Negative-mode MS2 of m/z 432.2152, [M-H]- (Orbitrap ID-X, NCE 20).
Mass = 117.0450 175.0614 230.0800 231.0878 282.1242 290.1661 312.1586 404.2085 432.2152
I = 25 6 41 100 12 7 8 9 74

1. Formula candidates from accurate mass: C23H27N7O2 (-0.3 ppm), C13H33F2N9OS2 (+1.7 ppm), C14H33ClFN7O5 (+2.1 ppm); 58 CHNOPSFCl formulas within 5 ppm
2. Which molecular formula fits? C23H27N7O2
3. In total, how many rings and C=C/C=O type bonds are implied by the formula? 14
4. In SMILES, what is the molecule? C1CCCCC1(Nc1ccccc1)c1nnnn1-c1ccc(C(=O)NNC(=O)CC)cc1
